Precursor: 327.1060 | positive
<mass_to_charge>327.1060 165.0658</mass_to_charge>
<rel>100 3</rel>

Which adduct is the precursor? [M+H]+
Monoisotopic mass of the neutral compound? 326.0991
Which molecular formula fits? C14H13F3N4O2
Fragmentation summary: 165.0658 C8H9N2O2+
Enter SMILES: COc1cc(CNC(=O)c2cc(C(F)(F)F)nc(C)n2)ccn1
MS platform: Orbitrap ID-X
Which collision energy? NCE 20
